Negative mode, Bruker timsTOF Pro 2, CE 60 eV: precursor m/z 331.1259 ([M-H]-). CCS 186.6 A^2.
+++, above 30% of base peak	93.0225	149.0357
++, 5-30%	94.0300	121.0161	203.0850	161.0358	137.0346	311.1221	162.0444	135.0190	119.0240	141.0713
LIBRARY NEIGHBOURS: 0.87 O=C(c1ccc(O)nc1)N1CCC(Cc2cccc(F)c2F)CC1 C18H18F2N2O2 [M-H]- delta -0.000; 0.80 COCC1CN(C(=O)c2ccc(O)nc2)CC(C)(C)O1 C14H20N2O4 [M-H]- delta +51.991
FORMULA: C18H18F2N2O2
SMILES: c1(F)ccccc1C(F)C1CCN(C(=O)c2ccc(O)nc2)CC1
NAME: 5-{4-[fluoro(2-fluorophenyl)methyl]piperidine-1-carbonyl}pyridin-2-ol
